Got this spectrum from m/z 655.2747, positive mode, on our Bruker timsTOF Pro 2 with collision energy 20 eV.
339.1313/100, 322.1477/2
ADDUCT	[2M+Na]+
FORMULA	C17H20N2O4
